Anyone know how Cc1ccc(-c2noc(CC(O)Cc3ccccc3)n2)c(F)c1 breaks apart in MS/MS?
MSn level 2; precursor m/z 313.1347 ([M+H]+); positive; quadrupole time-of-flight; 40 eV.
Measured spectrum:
# >30%
151.0672 [C8H8FN2+] 117.0704 [C9H9+] 115.0550 103.0547 [C8H7+]
# 5-30%
177.0469 [C9H6FN2O+] 149.0517 [C8H6FN2+] 145.0657 143.0741 127.0550 121.0656 91.0548 77.0390 [C6H5+]
# <5%
233.1075 [C16H13N2+] 142.0663 136.0560 136.0442 [C7H5FN2+] 128.0498 124.0566 109.0457 [C7H6F+] 79.0546 [C6H7+]
